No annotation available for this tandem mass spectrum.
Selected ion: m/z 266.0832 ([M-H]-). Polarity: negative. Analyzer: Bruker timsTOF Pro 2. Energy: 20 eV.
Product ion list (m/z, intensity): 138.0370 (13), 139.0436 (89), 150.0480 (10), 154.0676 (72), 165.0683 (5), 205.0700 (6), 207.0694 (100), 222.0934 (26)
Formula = C13H14FNO4
Smiles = COc1ccc(N(C)C(=O)C2(C(=O)O)CC2)cc1F
